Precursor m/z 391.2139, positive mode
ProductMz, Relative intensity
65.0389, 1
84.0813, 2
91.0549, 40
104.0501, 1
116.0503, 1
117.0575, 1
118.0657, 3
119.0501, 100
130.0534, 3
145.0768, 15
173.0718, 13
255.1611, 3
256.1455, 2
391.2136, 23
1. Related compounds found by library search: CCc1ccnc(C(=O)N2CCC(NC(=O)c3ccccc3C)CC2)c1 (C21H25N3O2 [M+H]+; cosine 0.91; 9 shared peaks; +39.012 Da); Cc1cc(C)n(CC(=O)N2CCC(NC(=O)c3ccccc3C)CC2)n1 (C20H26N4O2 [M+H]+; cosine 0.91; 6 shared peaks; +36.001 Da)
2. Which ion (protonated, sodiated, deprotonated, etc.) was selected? [M+H]+
3. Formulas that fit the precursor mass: C23H26N4O2 (+2.7 ppm), C18H32FN2O4P (-4.5 ppm), C20H32F2O3S (+6.7 ppm); 74 CHNOPSFCl formulas within 10 ppm
4. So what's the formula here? C23H26N4O2
5. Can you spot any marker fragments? 84.0813 = tetrahydropyridinium (piperidine type)
6. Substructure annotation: amide; aniline nitrogen; nitrile; benzene ring; piperidine
7. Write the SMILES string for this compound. Cc1cccc(C(=O)NC2CCN(C(=O)c3cc(C#N)cc(N(C)C)c3)CC2)c1
8. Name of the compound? N-{1-[3-cyano-5-(dimethylamino)benzoyl]piperidin-4-yl}-3-methylbenzamide
9. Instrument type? Bruker timsTOF Pro 2
10. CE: stepped 20/40/60 eV
11. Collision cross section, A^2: 203.9
